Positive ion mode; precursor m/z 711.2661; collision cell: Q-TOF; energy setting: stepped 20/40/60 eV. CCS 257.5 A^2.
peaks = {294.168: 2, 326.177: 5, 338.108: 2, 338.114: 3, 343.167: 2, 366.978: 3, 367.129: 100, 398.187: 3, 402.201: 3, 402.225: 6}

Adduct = [2M+Na]+
Formula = C19H16N6O
Precursor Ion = C38H32N12NaO2+
